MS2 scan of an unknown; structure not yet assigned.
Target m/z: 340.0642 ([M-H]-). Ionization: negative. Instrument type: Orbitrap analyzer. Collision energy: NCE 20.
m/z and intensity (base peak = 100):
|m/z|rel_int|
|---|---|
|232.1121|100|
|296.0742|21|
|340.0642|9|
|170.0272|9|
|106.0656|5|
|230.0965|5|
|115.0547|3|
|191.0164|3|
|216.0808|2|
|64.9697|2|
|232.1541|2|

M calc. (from [M-H]-): 340.0642 + 1.0073 = 341.0715 Da
A 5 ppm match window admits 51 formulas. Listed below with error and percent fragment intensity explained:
C10H19N3O6S2 -0.1 ppm, 82%
C10H16F5NO4S -1.6 ppm, 86%
C18H15NO4S -2.1 ppm, 99%
C9H17FN5O4PS -2.4 ppm, 99%
Fragment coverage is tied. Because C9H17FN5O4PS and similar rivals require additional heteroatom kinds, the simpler C18H15NO4S is chosen (-2.1 ppm; RDBE 12).
Major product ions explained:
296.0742 C17H14NO2S-, loss of carbon dioxide (CO2)
170.0272 C7H8NO2S-, loss of C11H6O2
106.0656 C7H8N-, loss of C11H6O4S
Spectrum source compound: CN(c1ccccc1C(=O)O)S(=O)(=O)c1cccc2ccccc12, C18H15NO4S.
